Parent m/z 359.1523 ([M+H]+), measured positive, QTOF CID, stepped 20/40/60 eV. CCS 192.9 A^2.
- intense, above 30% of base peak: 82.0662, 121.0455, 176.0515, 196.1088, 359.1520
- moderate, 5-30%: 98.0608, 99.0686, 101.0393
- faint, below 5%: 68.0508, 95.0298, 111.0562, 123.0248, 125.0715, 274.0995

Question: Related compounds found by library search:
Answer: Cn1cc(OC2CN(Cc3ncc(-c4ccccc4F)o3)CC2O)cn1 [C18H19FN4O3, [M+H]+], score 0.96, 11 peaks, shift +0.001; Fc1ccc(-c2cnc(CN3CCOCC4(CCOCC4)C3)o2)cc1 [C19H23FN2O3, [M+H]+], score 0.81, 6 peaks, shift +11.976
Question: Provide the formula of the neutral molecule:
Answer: C18H19FN4O3
Question: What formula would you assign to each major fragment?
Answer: 176.0515 C10H7FNO+, 98.0608 C5H8NO+, 82.0662 C5H8N+
Question: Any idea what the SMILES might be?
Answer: Cn1cc(OC2CN(Cc3ncc(-c4cccc(F)c4)o3)CC2O)cn1
